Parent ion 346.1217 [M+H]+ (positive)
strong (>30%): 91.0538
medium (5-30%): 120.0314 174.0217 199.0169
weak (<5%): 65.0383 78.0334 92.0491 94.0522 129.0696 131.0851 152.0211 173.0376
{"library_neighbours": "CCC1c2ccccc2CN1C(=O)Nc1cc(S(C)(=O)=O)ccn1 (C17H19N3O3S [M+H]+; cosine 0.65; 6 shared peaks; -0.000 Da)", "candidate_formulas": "C17H19N3O3S (-0.8 ppm), C12H20ClN7OS (+1.6 ppm), C18H12FN7 (+1.7 ppm), C9H18ClF2N7O3 (+4.8 ppm); 36 CHNOPSFCl formulas within 5 ppm", "formula": "C17H19N3O3S", "fragments": "199.0169 C7H7N2O3S+; 131.0851 C10H11+; 120.0314 C6H4N2O+; 91.0538 C7H7+; 78.0334 C5H4N+", "rdbe": "10", "smiles": "CC1(c2ccccc2)CN(C(=O)Nc2ccc(S(C)(=O)=O)cn2)C1", "instrument": "Orbitrap ID-X", "collision_energy": "60% (normalized)"}
